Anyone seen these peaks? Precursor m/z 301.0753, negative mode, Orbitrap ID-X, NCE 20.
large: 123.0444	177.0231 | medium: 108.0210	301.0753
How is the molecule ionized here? [M-H]-
Provide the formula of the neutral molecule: C14H14N4O2S
Chemical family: Imidazopyrimidines
Canonical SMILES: COc1ccc(OCCSc2ncnc3nc[nH]c23)cc1
